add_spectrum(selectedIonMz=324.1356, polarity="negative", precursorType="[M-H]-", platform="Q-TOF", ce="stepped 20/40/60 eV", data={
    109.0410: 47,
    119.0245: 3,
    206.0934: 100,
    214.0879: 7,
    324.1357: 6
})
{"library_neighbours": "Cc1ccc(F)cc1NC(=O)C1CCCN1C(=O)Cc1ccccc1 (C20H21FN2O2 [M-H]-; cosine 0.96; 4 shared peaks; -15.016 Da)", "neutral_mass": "325.1426", "candidate_formulas": "C18H19N3O3 (+0.7 ppm), C16H21F2N3S (+1.4 ppm), C13H22F3N3OS (-2.1 ppm), C18H22ClF2N (+6.1 ppm), C13H25F2N3S2 (-9.0 ppm); 39 CHNOPSFCl formulas within 10 ppm", "formula": "C18H19N3O3", "precursor_ion": "C18H18N3O3-", "smiles": "O=C(Nc1ncccc1O)C1CCCN1C(=O)Cc1ccccc1"}
